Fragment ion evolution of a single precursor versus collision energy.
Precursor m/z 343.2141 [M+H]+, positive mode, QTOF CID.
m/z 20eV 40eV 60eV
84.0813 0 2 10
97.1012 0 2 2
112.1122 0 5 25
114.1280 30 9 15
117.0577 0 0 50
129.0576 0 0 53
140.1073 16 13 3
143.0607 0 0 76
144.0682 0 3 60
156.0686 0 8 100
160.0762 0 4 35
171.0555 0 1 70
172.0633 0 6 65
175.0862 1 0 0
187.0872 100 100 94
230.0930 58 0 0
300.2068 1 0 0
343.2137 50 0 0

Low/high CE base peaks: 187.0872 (C11H11N2O+) / 156.0686 (C10H8N2+).
Exercise: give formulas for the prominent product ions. 230.0930 C12H12N3O2+; 187.0872 C11H11N2O+; 172.0633 C10H8N2O+; 171.0555 C10H7N2O+; 156.0686 C10H8N2+; 144.0682 C9H8N2+; 143.0607 C9H7N2+; 140.1073 C8H14NO+. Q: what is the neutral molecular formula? C19H26N4O2. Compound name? N-{[1-(4-methoxyphenyl)-1H-pyrazol-3-yl]methyl}azocane-1-carboxamide. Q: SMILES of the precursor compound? C(NC(=O)N1CCCCCCC1)c1ccn(-c2ccc(OC)cc2)n1.
